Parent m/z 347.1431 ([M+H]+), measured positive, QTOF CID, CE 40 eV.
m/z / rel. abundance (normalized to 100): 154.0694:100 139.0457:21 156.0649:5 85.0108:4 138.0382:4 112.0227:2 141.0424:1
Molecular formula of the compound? C18H22N2O3S. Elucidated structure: CC(C)c1nc(C(C)NC(=O)CCc2ccc(C(=O)O)cc2)cs1.
